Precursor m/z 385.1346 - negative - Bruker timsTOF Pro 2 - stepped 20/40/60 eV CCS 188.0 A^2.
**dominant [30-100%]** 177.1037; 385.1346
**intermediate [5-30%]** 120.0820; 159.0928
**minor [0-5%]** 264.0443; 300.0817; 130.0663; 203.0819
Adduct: [M-H]-
Formula: C19H22N4O3S
Smiles: CCc1ccccc1NC(=O)CNC(=O)Cc1csc(N2CCCC2=O)n1
